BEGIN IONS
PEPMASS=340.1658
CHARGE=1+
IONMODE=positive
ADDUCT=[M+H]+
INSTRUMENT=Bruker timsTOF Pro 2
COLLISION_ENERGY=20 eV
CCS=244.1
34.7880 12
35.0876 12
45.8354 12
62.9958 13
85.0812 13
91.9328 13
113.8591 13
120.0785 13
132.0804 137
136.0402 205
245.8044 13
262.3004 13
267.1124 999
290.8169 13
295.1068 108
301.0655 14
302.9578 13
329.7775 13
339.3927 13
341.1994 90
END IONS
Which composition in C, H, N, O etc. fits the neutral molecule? C19H21N3O3. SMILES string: CCNC(=O)C1Cc2ccccc2CN1C(=O)c1ccn(C)c(=O)c1.
